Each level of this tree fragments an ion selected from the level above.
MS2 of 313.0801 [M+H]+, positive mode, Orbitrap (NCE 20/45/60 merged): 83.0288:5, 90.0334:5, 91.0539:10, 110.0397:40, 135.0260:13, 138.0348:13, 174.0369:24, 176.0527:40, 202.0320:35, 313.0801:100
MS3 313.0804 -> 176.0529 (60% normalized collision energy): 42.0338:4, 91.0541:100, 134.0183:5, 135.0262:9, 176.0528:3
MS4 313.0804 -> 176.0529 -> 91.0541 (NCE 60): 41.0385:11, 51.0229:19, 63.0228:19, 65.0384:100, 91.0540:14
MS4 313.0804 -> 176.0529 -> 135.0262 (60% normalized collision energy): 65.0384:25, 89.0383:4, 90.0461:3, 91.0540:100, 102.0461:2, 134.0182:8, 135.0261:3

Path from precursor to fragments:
C17H14FN2OS+ -(C7H4FNO)-> C10H10NS+ -(C2H3N)-> C8H7S+
formula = C17H13FN2OS
smiles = Cc1nc(-c2ccc(C(=O)Nc3ccccc3F)cc2)cs1
